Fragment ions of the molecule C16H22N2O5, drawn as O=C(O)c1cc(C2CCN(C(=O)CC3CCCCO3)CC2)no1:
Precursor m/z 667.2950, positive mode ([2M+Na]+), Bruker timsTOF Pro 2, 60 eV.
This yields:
     Ion m/z    rel. int.          ion
--------------------------------------
     137.070           17     C7H9N2O+
     219.074            2 C9H12N2NaO3+
     259.142            2 C13H20N2NaO2+
     273.159            3  C16H21N2O2+
     345.143          100 C16H22N2NaO5+
Ion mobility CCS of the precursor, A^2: 248.6
